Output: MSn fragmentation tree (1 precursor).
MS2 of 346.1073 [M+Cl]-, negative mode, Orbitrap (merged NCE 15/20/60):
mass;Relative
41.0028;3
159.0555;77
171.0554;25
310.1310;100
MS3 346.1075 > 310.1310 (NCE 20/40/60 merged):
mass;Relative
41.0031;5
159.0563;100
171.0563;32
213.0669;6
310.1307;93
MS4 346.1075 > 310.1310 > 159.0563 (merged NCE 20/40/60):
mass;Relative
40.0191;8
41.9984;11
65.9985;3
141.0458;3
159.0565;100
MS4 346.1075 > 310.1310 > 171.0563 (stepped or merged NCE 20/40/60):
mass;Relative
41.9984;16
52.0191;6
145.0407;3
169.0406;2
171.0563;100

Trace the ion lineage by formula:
C16H17ClN5O2- -(ClH)-> C16H16N5O2- -(C7H9N3O)-> C9H7N2O-
C16H17ClN5O2- -(ClH)-> C16H16N5O2- -(C6H9N3O)-> C10H7N2O-
{"formula": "C16H17N5O2", "smiles": "Cn1cc(NC(=O)CCCc2nc(=O)c3ccccc3[nH]2)cn1"}
